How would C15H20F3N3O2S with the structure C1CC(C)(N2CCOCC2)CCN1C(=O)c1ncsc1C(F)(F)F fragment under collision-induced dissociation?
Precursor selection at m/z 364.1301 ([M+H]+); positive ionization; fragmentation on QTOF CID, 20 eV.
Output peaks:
TALL (>30%): m/z 88.0762	277.0620	364.1303
MEDIUM (5-30%): m/z 81.0706	100.0764	196.9997	208.9995
SHORT (<5%): m/z 179.9719
Ion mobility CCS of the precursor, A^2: 171.7
